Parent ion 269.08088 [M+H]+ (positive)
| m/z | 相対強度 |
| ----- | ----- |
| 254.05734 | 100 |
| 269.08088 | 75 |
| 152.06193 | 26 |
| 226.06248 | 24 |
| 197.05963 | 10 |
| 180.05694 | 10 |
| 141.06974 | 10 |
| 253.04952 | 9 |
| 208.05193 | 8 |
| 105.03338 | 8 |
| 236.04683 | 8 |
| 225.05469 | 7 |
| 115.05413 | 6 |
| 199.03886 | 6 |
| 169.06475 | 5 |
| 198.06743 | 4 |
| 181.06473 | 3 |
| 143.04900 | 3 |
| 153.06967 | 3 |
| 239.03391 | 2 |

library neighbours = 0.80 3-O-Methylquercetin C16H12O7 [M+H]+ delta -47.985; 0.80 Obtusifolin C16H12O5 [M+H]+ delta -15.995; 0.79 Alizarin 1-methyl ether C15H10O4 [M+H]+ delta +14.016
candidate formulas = C16H12O4 (+0.2 ppm), C14H14F2OS (+1.0 ppm), C8H16N2O6S (+2.6 ppm); 16 CHNOPSFCl formulas within 5 ppm
formula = C16H12O4
precursor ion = C16H13O4+
fragments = 254.05734 C15H10O4+, 253.04952 C15H9O4+, 236.04683 C15H8O3+, 226.06248 C14H10O3+, 208.05193 C14H8O2+, 197.05963 C13H9O2+, 180.05694 C13H8O+, 105.03338 C7H5O+
diagnostic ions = 105.03338 = benzoyl
np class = Polyketides; Polycyclic aromatic polyketides; Anthraquinones and anthrones
smiles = COc1c(C)c(O)cc2c1C(=O)c1ccccc1C2=O
name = Rubiadin 1-methyl ether
reported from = Morinda lucida, Morinda citrifolia, Gynochthodes officinalis, Prismatomeris tetrandra and 7 more
instrument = Orbitrap ID-X, MSn scans merged into one pseudo-MS2
collision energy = NCE 20/40/45/60 merged
